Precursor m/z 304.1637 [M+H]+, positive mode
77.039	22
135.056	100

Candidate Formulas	C14H20F3N3O (+1.9 ppm), C14H23F2N3S (-5.4 ppm), C13H22FN3O4 (-9.9 ppm); 22 CHNOPSFCl formulas within 10 ppm
Formula	C14H20F3N3O
Smiles	CC(C)(C)CC(NC(=O)c1cc(C2CC2)[nH]n1)C(F)(F)F
Instrument	Bruker timsTOF Pro 2
Collision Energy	40 eV
Ccs	172.0
